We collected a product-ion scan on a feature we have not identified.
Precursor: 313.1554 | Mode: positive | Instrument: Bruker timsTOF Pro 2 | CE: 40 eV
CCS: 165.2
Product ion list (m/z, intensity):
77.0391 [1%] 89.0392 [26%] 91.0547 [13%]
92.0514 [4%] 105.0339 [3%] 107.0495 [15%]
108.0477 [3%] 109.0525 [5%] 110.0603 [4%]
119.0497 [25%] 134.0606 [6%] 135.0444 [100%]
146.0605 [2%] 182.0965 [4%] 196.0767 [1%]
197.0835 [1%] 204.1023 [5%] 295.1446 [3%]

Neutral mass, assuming [M+H]+: 313.1554 - 1.0073 = 312.1481 Da.
Searched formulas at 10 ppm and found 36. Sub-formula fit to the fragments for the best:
C15H21FN2O4 -1.3 ppm, 92%
C18H20N2O3 +2.3 ppm, 97%
C12H21N6O2P +5.6 ppm, 95%
C11H17FN8O2 +7.3 ppm, 95%
C15H24N2O3S -8.5 ppm, 94%
Coverage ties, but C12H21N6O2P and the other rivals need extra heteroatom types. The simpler C18H20N2O3 is right (+2.3 ppm; RDBE 10).
Going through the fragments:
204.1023 C12H14NO2+, loss of C6H7NO
135.0444 C8H7O2+, loss of C10H14N2O
134.0606 C8H8NO+, loss of C10H13NO2
119.0497 C8H7O+, loss of C10H14N2O2
109.0525 C6H7NO+, loss of C12H14NO2
107.0495 C7H7O+, loss of C11H14N2O2
92.0514 C6H6N+, loss of C12H15NO3
91.0547 C7H7+, loss of C11H14N2O3; benzyl/tropylium
89.0392 C7H5+, loss of C11H16N2O3
Pieces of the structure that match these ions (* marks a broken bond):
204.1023 *C1CCN(C(=O)c2cccc(CO)c2)C1
135.0444 *C(=O)c1cccc(CO)c1
119.0497 *Cc1cccc(C(*)=O)c1
109.0525 *OCc1ccncc1
So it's O=C(c1cccc(CO)c1)N1CCC(OCc2ccncc2)C1, which fits C18H20N2O3.
